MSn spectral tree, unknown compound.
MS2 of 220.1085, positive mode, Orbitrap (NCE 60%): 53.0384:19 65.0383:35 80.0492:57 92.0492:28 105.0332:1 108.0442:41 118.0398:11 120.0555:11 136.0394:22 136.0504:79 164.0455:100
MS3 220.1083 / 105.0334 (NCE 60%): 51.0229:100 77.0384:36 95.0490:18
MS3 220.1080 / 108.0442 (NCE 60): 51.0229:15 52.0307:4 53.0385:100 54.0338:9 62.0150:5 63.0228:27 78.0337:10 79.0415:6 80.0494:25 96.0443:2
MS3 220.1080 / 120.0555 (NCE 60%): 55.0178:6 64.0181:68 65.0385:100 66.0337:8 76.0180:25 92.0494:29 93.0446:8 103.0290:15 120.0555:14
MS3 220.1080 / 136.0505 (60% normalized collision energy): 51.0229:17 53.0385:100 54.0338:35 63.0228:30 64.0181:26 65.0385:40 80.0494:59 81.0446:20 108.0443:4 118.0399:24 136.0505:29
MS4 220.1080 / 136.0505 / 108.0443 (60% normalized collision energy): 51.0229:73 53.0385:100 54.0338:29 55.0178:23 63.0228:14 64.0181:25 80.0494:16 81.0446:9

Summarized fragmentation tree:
C11H14N3O2+, minus C5H8O2 gives C6H6N3+
C11H14N3O2+, minus C5H8O gives C6H6N3O+, minus N2 gives C6H6NO+
Adduct: [M+H]+
Formula: C11H13N3O2
Smiles: CC(C)Cn1ncc2cc(C(=O)O)cnc21
